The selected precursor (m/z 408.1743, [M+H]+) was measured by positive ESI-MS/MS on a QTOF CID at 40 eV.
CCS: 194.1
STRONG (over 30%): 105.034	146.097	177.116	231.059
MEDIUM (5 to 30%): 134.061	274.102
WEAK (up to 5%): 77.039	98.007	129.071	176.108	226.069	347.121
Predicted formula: C23H25N3O2S
Give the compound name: N-({4-[(2-methyl-2-phenylmorpholin-4-yl)methyl]-1,3-thiazol-2-yl}methyl)benzamide
Canonical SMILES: C(c1csc(CNC(=O)c2ccccc2)n1)N1CCOC(C)(c2ccccc2)C1
